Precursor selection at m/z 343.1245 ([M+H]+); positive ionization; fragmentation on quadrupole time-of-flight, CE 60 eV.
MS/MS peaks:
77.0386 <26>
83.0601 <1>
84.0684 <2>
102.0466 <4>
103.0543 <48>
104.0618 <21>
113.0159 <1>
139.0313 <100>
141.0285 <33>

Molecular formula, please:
C16H23ClN2O2S
Proposed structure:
Cc1cc(Cl)ccc1CN1CCN(C2CCS(=O)(=O)C2)CC1
